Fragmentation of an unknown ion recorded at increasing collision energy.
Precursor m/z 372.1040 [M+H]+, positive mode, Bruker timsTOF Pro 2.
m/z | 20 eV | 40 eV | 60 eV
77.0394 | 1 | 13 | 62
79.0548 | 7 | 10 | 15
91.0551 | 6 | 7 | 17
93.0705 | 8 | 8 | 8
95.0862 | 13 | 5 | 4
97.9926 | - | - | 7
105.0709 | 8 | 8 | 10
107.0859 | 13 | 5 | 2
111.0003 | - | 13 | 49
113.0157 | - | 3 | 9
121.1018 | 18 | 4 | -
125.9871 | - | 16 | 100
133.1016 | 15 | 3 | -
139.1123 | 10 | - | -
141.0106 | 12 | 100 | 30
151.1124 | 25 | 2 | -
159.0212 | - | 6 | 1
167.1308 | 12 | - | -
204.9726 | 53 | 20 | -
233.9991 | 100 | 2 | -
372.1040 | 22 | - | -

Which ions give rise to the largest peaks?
233.9991 C8H9ClNO3S+; 204.9726 C7H6ClO3S+; 167.1308 C10H17NO+; 151.1124 C10H15O+; 141.0106 C7H6ClO+; 133.1016 C10H13+; 121.1018 C9H13+; 111.0003 C6H4Cl+
Predicted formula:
C17H22ClNO4S
Resolved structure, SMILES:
COc1ccc(Cl)c(S(=O)(=O)N2CC3(CCOCC3)C2C2CC2)c1
